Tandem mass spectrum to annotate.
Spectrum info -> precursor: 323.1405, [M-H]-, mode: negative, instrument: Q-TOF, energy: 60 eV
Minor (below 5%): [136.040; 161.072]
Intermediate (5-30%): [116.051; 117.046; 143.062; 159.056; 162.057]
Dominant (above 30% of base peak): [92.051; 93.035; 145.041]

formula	C19H20N2O3
groups	amide, benzene ring
smiles	NC(=O)COc1ccccc1C(=O)NC1CC(c2ccccc2)C1
